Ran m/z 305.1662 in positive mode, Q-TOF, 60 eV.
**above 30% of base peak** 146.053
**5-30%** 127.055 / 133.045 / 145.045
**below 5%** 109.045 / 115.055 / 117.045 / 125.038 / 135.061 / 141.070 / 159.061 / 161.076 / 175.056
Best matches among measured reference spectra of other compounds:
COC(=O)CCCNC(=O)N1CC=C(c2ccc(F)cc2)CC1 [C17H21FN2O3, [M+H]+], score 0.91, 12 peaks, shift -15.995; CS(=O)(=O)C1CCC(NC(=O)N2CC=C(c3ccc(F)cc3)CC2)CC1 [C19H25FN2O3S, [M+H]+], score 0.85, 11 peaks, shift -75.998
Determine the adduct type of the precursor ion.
[M+H]+
Which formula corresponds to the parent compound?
C17H21FN2O2
Compound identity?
4-(4-fluorophenyl)-N-[(oxolan-2-yl)methyl]-1,2,3,6-tetrahydropyridine-1-carboxamide
What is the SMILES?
O=C(NCC1CCCO1)N1CC=C(c2ccc(F)cc2)CC1
